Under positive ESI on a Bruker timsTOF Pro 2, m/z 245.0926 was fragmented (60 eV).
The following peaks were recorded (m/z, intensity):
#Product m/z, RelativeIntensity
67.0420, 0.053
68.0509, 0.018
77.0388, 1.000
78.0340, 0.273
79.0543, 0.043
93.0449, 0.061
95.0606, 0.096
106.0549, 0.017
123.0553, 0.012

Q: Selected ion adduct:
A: [M+H]+
Q: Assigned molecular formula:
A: C13H12N2O3
Q: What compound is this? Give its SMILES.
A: O=C(COc1ccccc1)Nc1cccnc1O
